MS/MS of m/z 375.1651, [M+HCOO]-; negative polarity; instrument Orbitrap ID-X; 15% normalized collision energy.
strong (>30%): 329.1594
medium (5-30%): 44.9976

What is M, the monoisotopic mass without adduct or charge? 330.1667. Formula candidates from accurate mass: C15H21F3N4O (+0.5 ppm), C10H19FN10O2 (-2.3 ppm), C12H22F4N4O2 (-3.0 ppm), C11H23N8O2P (-3.8 ppm), C9H26N6O5S (-5.0 ppm); 23 CHNOPSFCl formulas within 5 ppm. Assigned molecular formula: C15H21F3N4O. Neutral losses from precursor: CH2O2 (formic acid from the adduct) to 329.1594. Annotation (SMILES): Cc1nc(NC2CCN(C3CCOCC3)C2)cc(C(F)(F)F)n1.
